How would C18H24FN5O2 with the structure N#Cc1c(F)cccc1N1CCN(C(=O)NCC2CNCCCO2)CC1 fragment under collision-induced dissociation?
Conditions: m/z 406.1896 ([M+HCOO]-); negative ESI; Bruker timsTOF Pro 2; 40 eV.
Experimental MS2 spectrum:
#	MZ	Relative intensity	Annotation
1	120.0248	3	C7H3FN-
2	135.0369	11	C7H4FN2-
3	175.0663	3	C10H8FN2-
4	204.0954	100	C11H11FN3-
CCS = 196.7
